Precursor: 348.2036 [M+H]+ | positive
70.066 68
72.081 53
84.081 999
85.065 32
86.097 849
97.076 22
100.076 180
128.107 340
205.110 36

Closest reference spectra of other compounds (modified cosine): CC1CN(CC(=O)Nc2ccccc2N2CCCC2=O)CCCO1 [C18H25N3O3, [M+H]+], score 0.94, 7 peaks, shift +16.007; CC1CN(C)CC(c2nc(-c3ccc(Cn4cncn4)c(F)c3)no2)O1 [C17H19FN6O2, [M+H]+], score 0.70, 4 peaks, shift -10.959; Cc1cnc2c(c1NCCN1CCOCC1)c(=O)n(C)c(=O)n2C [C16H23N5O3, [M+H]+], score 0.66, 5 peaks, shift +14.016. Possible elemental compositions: C17H25N5O3 (+1.7 ppm), C14H29ClF3N3O (+3.5 ppm), C17H28ClF2N3 (+6.7 ppm), C22H25N3O (-9.9 ppm); 24 CHNOPSFCl formulas within 10 ppm. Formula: C17H25N5O3. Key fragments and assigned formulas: 128.107 C7H14NO+, 100.076 C5H10NO+, 86.097 C5H12N+, 84.081 C5H10N+, 70.066 C4H8N+. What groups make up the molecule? amide; tertiary amine; nitrile; piperazine. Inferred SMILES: Cc1nc(C#N)c(N2CCN(C(=O)CN3CCCOC(C)C3)CC2)o1. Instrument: Bruker timsTOF Pro 2. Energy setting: 60 eV. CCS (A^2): 180.4.
